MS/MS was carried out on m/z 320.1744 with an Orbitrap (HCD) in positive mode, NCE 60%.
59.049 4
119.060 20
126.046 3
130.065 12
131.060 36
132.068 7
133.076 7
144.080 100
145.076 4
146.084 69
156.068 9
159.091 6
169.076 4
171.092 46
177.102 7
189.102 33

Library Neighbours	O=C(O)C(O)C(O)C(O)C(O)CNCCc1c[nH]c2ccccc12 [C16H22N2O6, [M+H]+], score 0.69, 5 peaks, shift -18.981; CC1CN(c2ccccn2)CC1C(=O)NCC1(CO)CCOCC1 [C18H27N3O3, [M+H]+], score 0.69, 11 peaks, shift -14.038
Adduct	[M+H]+
Neutral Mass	319.1685
Formula	C20H21N3O
Precursor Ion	C20H22N3O+
Smiles	Cc1[nH]c2ccccc2c1Cc1nc2ccccc2n1CC(C)O
